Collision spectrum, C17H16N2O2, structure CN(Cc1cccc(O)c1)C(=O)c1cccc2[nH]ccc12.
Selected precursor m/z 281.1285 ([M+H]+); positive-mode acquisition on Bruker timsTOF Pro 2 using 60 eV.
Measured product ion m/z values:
77.0393 | 85 [C6H5+],
79.0546 | 16 [C6H7+],
89.0391 | 19 [C7H5+],
107.0499 | 100 [C7H7O+],
116.0500 | 57 [C8H6N+],
142.0531 | 11 [C9H6N2+],
144.0454 | 4 [C9H6NO+],
204.0814 | 7
